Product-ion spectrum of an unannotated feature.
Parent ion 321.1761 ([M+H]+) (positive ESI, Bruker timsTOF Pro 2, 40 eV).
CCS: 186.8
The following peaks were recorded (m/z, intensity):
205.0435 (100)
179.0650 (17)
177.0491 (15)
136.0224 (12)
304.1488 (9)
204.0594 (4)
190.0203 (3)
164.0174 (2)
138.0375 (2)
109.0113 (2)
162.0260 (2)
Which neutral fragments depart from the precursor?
H3N (ammonia) to 304.1488
What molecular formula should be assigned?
C16H24N4OS
In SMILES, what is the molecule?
Cc1nc(-c2cc(C(=O)NC(CN)C(C)(C)C)n(C)c2)cs1
